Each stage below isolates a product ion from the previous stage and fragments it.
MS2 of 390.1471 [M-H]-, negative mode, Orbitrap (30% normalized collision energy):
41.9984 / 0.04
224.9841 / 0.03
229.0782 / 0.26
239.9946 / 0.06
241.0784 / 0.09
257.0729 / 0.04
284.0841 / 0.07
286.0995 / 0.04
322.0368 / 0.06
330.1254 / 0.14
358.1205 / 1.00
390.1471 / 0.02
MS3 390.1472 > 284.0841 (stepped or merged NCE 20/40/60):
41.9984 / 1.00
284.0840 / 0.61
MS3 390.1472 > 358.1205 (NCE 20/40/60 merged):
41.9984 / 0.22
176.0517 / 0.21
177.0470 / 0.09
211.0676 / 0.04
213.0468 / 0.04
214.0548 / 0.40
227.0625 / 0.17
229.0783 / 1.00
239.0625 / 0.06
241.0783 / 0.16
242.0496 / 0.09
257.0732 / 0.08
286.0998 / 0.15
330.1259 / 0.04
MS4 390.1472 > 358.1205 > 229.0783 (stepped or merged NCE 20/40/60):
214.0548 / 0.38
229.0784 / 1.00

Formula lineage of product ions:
C19H21FN3O5- -(C4H10O3)-> C15H11FN3O2-
C19H21FN3O5- -(CH4O)-> C18H17FN3O4- -(C5H7NO3)-> C13H10FN2O-
Which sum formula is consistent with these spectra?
C19H22FN3O5
Structural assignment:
CCOC(=O)N1CCC(Nc2c(C(=O)OC)c(=O)[nH]c3ccc(F)cc23)CC1
Compound:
METHYL 4-{[1-(ETHOXYCARBONYL)PIPERIDIN-4-YL]AMINO}-6-FLUORO-2-OXO-1,2-DIHYDROQUINOLINE-3-CARBOXYLATE
